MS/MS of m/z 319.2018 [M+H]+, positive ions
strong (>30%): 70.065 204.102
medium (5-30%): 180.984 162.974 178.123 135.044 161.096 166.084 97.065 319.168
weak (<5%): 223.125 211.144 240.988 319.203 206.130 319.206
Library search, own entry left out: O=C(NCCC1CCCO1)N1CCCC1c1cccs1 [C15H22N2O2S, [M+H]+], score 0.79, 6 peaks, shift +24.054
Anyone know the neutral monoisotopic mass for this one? 318.1943
Which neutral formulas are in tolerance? C18H26N2O3 (+0.6 ppm), C8H24F2N8O3 (+1.8 ppm), C13H27ClN6O (+3.3 ppm), C13H26F4N2O2 (+4.7 ppm); 9 CHNOPSFCl formulas within 5 ppm
Empirical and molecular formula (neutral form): C18H26N2O3
Which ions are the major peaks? 204.102 C12H14NO2+, 178.123 C11H16NO+, 161.096 C11H13O+, 97.065 C6H9O+, 70.065 C4H8N+
Candidate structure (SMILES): COc1ccc(C2CCCN2C(=O)NCC2CCOCC2)cc1
Which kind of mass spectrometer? Orbitrap ID-X
Energy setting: NCE 20
